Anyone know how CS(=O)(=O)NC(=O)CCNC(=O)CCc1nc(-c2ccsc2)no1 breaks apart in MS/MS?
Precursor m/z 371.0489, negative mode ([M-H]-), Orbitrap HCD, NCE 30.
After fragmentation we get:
dominant (>30%): 93.996 165.033. intermediate (5-30%): 41.998 148.007 222.034 293.071 371.048.
